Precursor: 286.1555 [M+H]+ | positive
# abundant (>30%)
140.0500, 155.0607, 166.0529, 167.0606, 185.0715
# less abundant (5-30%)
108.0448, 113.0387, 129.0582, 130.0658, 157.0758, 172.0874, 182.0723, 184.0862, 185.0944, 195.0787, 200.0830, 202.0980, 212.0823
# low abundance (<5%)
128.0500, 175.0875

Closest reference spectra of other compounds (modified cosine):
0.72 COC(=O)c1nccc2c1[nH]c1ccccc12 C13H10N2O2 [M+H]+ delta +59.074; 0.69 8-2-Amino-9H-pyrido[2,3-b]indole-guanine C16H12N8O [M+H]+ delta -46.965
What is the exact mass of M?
285.1477
Possible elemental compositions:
C16H19N3O2 (+1.7 ppm), C14H24NO3P (-4.1 ppm), C12H25ClFNO3 (-8.7 ppm), C10H24ClN3O4 (+9.4 ppm); 20 CHNOPSFCl formulas within 10 ppm
Molecular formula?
C16H19N3O2
Interpreted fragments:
185.0715 C11H9N2O+, 167.0606 C11H7N2+, 166.0529 C11H6N2+, 155.0607 C10H7N2+, 140.0500 C10H6N+
Tentative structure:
CC(C)(C)C(=O)Nc1ccc(-c2cc(CO)ccn2)cn1
Instrument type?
Bruker timsTOF Pro 2
Energy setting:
60 eV
CCS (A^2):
174.9
